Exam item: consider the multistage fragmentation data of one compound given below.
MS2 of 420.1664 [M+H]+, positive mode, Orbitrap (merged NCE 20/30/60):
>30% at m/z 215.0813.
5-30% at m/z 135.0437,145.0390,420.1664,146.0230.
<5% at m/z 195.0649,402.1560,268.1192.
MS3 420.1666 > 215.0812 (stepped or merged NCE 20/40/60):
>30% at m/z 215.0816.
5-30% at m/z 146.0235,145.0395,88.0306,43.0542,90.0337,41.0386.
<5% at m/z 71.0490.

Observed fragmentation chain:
C22H22N5O4+ -(C10H11N3O2)-> C12H11N2O2+
- Which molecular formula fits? C22H21N5O4
- Best-matching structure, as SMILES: O=C(NCc1noc(-c2ccc(OC)cc2)n1)c1ccc(-c2noc(C(C)C)n2)cc1
- Name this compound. N-{[5-(4-METHOXYPHENYL)-1,2,4-OXADIAZOL-3-YL]METHYL}-4-[5-(PROPAN-2-YL)-1,2,4-OXADIAZOL-3-YL]BENZAMIDE
